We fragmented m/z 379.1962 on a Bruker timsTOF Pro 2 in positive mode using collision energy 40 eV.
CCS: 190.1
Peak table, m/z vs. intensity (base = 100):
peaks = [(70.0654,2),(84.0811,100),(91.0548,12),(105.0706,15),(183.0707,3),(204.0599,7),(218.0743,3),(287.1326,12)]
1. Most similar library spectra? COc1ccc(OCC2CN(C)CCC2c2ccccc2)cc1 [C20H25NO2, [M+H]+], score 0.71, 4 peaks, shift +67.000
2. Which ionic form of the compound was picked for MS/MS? [M+H]+
3. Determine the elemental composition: C22H26N4S
4. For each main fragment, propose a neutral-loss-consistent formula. 287.1326 C15H19N4S+, 204.0599 C10H10N3S+, 105.0706 C8H9+, 91.0548 C7H7+, 84.0811 C5H10N+
5. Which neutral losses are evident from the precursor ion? C7H8 (toluene) to 287.1326
6. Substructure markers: 91.0548 = benzyl/tropylium
7. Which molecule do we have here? 4-benzyl-3-[(2-phenylethyl)sulfanyl]-5-[(pyrrolidin-1-yl)methyl]-4H-1,2,4-triazole
8. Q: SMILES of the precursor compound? C(c1nnc(SCCc2ccccc2)n1Cc1ccccc1)N1CCCC1
